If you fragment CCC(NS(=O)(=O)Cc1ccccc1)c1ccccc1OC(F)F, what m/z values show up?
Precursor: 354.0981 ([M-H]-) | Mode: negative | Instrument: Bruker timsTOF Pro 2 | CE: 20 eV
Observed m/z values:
dominant, over 30%: 170.0282 [C7H8NO2S-] 304.1012 [C16H18NO3S-] 354.0981 [C17H18F2NO3S-]
intermediate, 5 to 30%: 210.0594 [C10H12NO2S-] 263.0436 [C10H11F2NO3S-]
minor, up to 5%: 93.0340 [C6H5O-] 153.0015 [C7H5O2S-] 155.0172 [C7H7O2S-] 234.0044 [C8H6F2NO3S-]
CCS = 173.4
